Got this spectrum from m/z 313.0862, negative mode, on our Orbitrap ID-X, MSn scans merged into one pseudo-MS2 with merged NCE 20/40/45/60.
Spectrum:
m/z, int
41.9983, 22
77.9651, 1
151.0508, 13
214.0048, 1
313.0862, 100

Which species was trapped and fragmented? [M-H]-
Best-fit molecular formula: C13H18N2O5S
Compound: 1-methyl-N-[(oxan-2-yl)methanesulfonyl]-6-oxo-1,6-dihydropyridine-3-carboxamide
Elucidated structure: N(C(=O)c1ccc(=O)n(C)c1)S(=O)(=O)CC1CCCCO1
